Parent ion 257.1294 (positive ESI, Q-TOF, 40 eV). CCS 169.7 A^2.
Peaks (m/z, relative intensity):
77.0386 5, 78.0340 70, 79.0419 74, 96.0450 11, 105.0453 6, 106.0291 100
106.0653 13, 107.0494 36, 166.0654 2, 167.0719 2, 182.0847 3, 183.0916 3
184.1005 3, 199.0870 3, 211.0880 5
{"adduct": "[M+H]+", "formula": "C15H16N2O2", "smiles": "CCOCc1ccc(NC(=O)c2ccncc2)cc1"}
